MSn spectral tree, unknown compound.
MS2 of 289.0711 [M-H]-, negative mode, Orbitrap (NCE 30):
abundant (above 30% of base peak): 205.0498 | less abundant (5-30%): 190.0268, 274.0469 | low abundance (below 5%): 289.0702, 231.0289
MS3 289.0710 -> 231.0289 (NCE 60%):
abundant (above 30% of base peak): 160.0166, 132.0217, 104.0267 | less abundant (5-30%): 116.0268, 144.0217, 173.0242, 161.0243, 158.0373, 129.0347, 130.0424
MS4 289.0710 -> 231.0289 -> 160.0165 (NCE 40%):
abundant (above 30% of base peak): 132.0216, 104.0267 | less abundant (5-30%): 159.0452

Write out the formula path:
C15H13O6- -(C3H6O)-> C12H7O5- -(C3H3O2)-> C9H4O3-
1. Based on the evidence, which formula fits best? C15H14O6
2. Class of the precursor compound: Naphthopyrans / Naphthopyranones
3. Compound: O8-Demethylfonsecin B
4. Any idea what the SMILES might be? COc1cc(O)cc2cc3c(c(O)c12)C(=O)CC(C)(O)O3
